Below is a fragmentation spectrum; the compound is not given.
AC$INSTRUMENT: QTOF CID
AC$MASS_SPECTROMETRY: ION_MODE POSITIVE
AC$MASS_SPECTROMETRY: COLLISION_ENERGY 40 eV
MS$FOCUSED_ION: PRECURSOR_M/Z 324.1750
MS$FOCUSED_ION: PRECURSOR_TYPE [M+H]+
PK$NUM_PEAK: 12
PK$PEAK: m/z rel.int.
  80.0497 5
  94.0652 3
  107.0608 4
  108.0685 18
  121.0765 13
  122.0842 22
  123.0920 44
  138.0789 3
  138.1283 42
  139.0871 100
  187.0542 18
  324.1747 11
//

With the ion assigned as [M+H]+, the free molecule has mass 324.1750 - 1.0073 = 323.1677.
28 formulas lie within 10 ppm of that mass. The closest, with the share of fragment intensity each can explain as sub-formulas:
C13H26FN3O3S -0.5 ppm, 94%
C11H20F3N7O -1.3 ppm, 93%
C16H25N3O2S +3.0 ppm, 100%
C13H21N7O3 -8.9 ppm, 93%
Since C16H25N3O2S explains more fragment intensity than any rival, it was chosen (+3.0 ppm, RDBE 6).
Key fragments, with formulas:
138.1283 C9H16N+, loss of C7H10N2O2S
123.0920 C7H11N2+, loss of C9H15NO2S
122.0842 C7H10N2+, loss of C9H16NO2S
121.0765 C7H9N2+, loss of C9H17NO2S
108.0685 C6H8N2+, loss of C10H18NO2S
Rough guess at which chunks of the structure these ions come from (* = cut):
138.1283 *N1CCCC2(CCCC2)C1
123.0920 *c1ccc(N(C)C)nc1
122.0842 *c1ccc(N(C)C)nc1
121.0765 *c1ccc(N(C)C)nc1
Best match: CN(C)c1ccc(S(=O)(=O)N2CCCC3(CCCC3)C2)cn1 [C16H25N3O2S]
